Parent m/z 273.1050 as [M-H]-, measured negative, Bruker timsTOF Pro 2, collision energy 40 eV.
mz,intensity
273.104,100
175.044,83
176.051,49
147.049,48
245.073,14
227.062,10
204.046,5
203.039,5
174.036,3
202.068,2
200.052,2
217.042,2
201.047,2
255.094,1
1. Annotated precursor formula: C15H14FN2O2-
2. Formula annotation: C15H15FN2O2
3. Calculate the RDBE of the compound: 9
4. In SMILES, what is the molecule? Cc1cc(F)cc2c(=O)c(C(=O)N3CCCC3)c[nH]c12
